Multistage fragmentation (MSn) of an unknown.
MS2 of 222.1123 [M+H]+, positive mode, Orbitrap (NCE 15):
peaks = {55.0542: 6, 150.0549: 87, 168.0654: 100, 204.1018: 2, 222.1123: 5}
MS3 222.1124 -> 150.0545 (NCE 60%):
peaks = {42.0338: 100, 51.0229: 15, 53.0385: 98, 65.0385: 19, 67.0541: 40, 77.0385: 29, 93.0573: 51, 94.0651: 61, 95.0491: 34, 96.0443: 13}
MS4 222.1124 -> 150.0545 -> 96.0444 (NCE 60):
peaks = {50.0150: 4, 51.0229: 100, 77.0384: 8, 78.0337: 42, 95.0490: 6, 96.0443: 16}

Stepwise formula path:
C12H16NO3+ -(C4H8O)-> C8H8NO2+ -(C3H2O)-> C5H6NO+
Assigned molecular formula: C12H15NO3
Write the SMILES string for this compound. Cc1cc(C)c(C(=O)O)c(OC2CCC2)n1
